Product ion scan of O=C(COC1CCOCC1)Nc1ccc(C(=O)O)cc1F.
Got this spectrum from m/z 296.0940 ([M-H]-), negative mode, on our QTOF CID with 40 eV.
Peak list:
big peaks, over 30% at m/z 118.0290 [C7H4NO-], 130.0299 [C8H4NO-], 131.0377 [C8H5NO-], 147.0322 [C8H5NO2-], 232.0981 [C13H14NO3-].
mid-size peaks, 5 to 30% at m/z 91.0189 [C6H3O-], 94.0427 [C6H6O-], 101.0590 [C5H9O2-], 110.0404 [C6H5FN-], 147.0265, 153.0800, 162.0191 [C8H4NO3-], 191.0219 [C9H5NO4-].
CCS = 201.7
